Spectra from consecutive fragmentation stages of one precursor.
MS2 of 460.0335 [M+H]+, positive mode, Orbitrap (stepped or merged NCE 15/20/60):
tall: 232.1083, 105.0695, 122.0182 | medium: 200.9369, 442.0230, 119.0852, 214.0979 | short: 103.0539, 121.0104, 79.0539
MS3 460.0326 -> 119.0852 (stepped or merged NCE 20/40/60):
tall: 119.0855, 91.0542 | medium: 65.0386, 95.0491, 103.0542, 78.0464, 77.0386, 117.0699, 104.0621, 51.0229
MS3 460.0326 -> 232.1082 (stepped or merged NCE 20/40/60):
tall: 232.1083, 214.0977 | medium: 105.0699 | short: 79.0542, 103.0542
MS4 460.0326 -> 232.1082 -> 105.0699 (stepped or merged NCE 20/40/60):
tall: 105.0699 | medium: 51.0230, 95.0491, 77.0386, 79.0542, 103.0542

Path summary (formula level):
C20H19BrN3O3S+ -(C8H5BrOS)-> C12H14N3O2+ -(C4H5N3O2)-> C8H9+
1. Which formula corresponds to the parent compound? C20H18BrN3O3S
2. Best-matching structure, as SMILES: O=C(CSc1ccc(Br)cc1)Nc1cn(CCc2ccccc2)nc1C(=O)O
